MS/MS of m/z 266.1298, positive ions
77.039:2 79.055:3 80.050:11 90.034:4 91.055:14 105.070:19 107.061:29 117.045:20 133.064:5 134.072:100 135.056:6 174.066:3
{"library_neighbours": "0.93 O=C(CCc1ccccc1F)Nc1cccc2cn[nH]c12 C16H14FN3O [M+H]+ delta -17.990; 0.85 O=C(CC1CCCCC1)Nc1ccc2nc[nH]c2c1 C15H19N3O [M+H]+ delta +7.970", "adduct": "[M+H]+", "neutral_mass": "265.1215", "formula": "C16H15N3O", "fragments": "134.072 C7H8N3+, 133.064 C9H9O+, 117.045 C7H5N2+, 105.070 C8H9+, 91.055 C7H7+", "rdbe": "11", "smiles": "O=C(CCc1ccccc1)Nc1cccc2cn[nH]c12", "instrument": "Bruker timsTOF Pro 2", "collision_energy": "40 eV", "ccs": "168.8"}
